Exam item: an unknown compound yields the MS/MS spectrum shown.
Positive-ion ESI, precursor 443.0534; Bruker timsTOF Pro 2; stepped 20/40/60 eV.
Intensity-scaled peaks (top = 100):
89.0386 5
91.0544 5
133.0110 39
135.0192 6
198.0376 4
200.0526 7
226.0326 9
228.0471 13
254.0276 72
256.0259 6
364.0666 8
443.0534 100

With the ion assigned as [M+H]+, the free molecule has mass 443.0534 - 1.0073 = 442.0461.
382 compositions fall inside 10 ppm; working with C21H15FN2O4S2 (+0.9 ppm; RDBE 15).
What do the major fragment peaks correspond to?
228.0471 C13H10NOS+, loss of C8H6FNO3S
226.0326 C13H8NOS+, loss of C8H8FNO3S
200.0526 C12H10NS+, loss of C9H6FNO4S
198.0376 C12H8NS+, loss of C9H8FNO4S
Fragments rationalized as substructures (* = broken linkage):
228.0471 *c1sc(-c2ccco2)nc1-c1ccccc1
226.0326 *c1sc(-c2ccco2)nc1-c1ccccc1
In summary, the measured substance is CS(=O)(=O)c1ccc(F)c(NC(=O)c2sc(-c3ccco3)nc2-c2ccccc2)c1, of composition C21H15FN2O4S2.
